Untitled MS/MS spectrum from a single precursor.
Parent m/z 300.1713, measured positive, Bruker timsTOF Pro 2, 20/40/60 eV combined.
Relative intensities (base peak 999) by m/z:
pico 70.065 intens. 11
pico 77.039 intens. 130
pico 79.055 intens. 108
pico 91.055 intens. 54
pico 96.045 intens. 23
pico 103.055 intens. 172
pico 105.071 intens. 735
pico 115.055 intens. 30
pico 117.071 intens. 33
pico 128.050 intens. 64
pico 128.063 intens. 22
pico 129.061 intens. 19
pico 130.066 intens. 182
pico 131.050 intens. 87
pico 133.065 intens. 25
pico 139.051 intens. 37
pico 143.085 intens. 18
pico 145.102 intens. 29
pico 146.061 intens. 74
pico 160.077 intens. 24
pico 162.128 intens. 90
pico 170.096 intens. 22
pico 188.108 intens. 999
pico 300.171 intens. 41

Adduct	[M+H]+
Neutral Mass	299.1634
Precursor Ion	C17H22N3O2+
Fragments	188.108 C12H14NO+; 162.128 C11H16N+; 131.050 C9H7O+; 130.066 C9H8N+; 105.071 C8H9+; 103.055 C8H7+; 79.055 C6H7+; 77.039 C6H5+
Diagnostic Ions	91.055 = benzyl/tropylium, 77.039 = phenyl
Formula	C17H21N3O2
Rdbe	9
Groups	urea, benzene ring
Smiles	C=CCN(CCc1ccccc1)C(=O)NCc1cc(C)on1
